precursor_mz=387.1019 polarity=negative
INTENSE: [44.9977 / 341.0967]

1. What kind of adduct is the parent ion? [M+HCOO]-
2. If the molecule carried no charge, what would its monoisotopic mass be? 342.1038
3. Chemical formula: C18H18N2O3S
4. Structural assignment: COc1ccc(C(C)NC(=O)c2ccc3ncsc3c2)cc1OC
5. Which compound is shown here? N-[1-(3,4-dimethoxyphenyl)ethyl]-1,3-benzothiazole-6-carboxamide
6. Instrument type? Orbitrap ID-X
7. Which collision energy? NCE 15%
